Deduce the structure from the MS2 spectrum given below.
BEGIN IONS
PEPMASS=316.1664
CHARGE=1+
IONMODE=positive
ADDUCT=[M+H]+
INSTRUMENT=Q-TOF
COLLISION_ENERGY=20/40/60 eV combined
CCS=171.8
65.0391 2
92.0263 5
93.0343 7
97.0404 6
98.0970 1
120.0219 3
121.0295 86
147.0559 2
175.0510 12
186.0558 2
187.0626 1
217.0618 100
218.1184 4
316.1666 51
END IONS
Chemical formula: C17H21N3O3
Annotated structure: Cc1nc(COc2ccccc2C(=O)N2CCC(C)CC2)no1
